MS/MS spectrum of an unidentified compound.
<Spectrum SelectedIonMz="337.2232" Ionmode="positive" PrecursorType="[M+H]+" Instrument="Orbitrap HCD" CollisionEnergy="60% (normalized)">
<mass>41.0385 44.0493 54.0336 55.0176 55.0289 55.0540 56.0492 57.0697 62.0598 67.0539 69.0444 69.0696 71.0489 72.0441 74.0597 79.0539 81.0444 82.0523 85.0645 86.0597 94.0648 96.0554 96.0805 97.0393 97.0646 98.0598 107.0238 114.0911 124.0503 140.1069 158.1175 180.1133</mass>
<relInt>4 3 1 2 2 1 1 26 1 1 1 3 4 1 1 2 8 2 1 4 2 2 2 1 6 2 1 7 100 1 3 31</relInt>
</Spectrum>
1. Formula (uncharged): C17H28N4O3
2. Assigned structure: CCCCn1ncc(NC(=O)N2CCOCC2C2CCCO2)c1C
